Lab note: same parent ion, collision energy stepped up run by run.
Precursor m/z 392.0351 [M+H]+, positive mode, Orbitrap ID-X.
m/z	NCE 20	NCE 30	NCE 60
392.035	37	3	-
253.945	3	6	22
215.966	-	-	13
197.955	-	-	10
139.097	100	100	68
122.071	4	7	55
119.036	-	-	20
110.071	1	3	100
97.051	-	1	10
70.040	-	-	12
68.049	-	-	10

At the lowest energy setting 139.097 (C6H11N4+) is the base peak; at the highest, 110.071 (C5H8N3+) is.
Fragments	253.945 C9H5BrNO3+, 139.097 C6H11N4+, 122.071 C6H8N3+, 110.071 C5H8N3+, 97.051 C3H5N4+, 70.040 C2H4N3+
Formula	C15H14BrN5O3
Smiles	O=C1COc2cc(Br)cc(C(=O)NCc3nncn3C3CC3)c2N1
